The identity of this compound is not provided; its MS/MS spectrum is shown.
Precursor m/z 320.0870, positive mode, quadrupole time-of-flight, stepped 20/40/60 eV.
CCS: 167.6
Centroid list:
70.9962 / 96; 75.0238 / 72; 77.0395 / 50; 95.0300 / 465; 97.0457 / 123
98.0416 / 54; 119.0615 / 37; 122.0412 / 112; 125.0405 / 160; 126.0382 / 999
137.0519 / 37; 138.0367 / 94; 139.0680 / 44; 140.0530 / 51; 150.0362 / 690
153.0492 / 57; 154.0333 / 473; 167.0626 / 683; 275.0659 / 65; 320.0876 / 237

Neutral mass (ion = [M+H]+): 320.0870 - 1.0073 = 319.0797 Da.
64 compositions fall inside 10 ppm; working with C15H14FN3O2S (+2.0 ppm; RDBE 10).
Consistent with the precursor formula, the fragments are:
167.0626 C8H8FN2O+, loss of C7H7NOS
125.0405 C7H6FO+, loss of C8H9N3OS
97.0457 C6H6F+, loss of C9H9N3O2S
95.0300 C6H4F+, loss of C9H11N3O2S
Conclusion: 5-[(2-ethyl-1,3-thiazol-4-yl)methyl]-3-[(3-fluorophenoxy)methyl]-1,2,4-oxadiazole, C15H14FN3O2S, c1(Cc2csc(CC)n2)nc(COc2cccc(F)c2)no1.
